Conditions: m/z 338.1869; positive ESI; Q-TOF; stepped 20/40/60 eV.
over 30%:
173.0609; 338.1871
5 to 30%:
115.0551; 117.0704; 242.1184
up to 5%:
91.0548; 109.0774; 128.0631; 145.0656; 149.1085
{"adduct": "[M+H]+", "formula": "C20H23N3O2", "groups": "amide; benzene ring; pyrrolidine; furan; pyrazole", "smiles": "Cc1n[nH]c(C)c1C1CCCN1C(=O)c1oc2c(C)cccc2c1C", "name": "4-[1-(3,7-dimethyl-1-benzofuran-2-carbonyl)pyrrolidin-2-yl]-3,5-dimethyl-1H-pyrazole"}
